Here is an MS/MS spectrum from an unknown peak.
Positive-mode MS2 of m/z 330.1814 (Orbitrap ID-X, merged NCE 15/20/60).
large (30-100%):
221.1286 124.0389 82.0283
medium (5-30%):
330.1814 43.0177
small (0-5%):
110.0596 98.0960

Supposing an [M+H]+ ion, M works out to 330.1814 - 1.0073 = 329.1741 Da.
Candidates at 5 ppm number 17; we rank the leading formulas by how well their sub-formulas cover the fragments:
C18H23N3O3 +0.6 ppm, 100%
C15H24FN3O4 -2.9 ppm, 100%
C13H24ClN7O +3.2 ppm, 100%
Result: C18H23N3O3 (+0.6 ppm, RDBE 9). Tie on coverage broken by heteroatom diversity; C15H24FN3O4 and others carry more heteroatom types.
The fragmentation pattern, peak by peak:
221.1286 C12H17N2O2+, loss of C6H7NO
124.0389 C6H6NO2+, loss of C12H18N2O
82.0283 C4H4NO+, loss of C14H20N2O2
43.0177 C2H3O+, loss of C16H21N3O2
Portions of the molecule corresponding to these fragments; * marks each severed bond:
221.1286 *CC1CCCN(C(=O)c2c(C)noc2C)C1
124.0389 *C(=O)c1c(C)noc1C
Best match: Cc1cc(OCC2CCCN(C(=O)c3c(C)noc3C)C2)ccn1 [C18H23N3O3]
